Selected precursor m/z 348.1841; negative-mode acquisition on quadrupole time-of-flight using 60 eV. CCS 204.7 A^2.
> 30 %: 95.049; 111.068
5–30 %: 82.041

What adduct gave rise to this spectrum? [M-H]-. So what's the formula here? C20H23N5O. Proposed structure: C(NC(=O)NCc1nc(C)n[nH]1)(c1cccc(C)c1)c1cccc(C)c1. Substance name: 1-[bis(3-methylphenyl)methyl]-3-[(3-methyl-1H-1,2,4-triazol-5-yl)methyl]urea.
